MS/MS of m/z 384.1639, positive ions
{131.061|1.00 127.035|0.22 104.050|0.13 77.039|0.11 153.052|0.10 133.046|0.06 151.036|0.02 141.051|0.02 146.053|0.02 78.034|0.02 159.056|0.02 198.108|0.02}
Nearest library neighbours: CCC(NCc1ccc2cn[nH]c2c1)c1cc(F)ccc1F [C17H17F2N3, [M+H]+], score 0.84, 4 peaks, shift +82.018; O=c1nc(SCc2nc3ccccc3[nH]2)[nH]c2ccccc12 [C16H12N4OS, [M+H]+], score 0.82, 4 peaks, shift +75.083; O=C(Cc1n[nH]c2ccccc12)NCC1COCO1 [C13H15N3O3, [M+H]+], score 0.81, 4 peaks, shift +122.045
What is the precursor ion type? [M+H]+
Exact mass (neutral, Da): 383.1558
Formulas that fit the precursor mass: C13H25F4NO7 (-0.2 ppm), C20H19F2N5O (+2.2 ppm), C11H25N7O6S (-5.4 ppm), C14H24ClF2N5O3 (+8.0 ppm); 86 CHNOPSFCl formulas within 10 ppm
Best-fit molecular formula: C20H19F2N5O
Equivalents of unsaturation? 13
Present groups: amide; benzene ring; piperidine; aryl fluoride
Propose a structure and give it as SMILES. N1(C(=O)Cc2ccc(-n3cnnn3)cc2)CCC(c2cccc(F)c2F)CC1
Give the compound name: 1-[4-(2,3-difluorophenyl)piperidin-1-yl]-2-[4-(1H-1,2,3,4-tetrazol-1-yl)phenyl]ethan-1-one
MS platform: Bruker timsTOF Pro 2
Collision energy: 60 eV
CCS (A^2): 200.1
